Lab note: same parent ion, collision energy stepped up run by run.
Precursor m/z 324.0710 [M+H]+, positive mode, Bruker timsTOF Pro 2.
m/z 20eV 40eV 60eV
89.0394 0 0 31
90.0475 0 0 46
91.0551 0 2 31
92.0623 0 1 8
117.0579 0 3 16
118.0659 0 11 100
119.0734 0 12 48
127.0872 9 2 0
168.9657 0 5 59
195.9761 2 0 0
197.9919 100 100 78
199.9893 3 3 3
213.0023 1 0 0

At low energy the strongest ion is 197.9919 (C8H9BrN+), but at high energy 118.0659 (C8H8N+) outgrows it.
Peak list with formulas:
197.9919 C8H9BrN+; 168.9657 C7H6Br+; 119.0734 C8H9N+; 118.0659 C8H8N+; 117.0579 C8H7N+; 91.0551 C7H7+; 90.0475 C7H6+; 89.0394 C7H5+
Anyone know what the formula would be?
C14H18BrN3O
Best-matching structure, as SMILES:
CC(C)(C)c1noc(CNc2ccc(Br)cc2C)n1
Compound:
4-bromo-N-[(3-tert-butyl-1,2,4-oxadiazol-5-yl)methyl]-2-methylaniline
